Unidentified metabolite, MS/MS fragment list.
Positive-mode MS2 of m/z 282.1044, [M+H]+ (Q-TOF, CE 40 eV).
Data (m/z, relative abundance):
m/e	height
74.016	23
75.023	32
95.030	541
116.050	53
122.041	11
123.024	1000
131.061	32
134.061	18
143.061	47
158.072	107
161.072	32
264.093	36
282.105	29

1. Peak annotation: 264.093 C16H11FN3+; 123.024 C7H4FO+; 95.030 C6H4F+; 75.023 C6H3+
2. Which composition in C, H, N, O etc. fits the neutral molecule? C16H12FN3O
3. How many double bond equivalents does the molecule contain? 12
4. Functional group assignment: amide, benzene ring, pyrazole, aryl fluoride
5. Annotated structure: O=C(Nc1ccc(-c2cc[nH]n2)cc1)c1cccc(F)c1
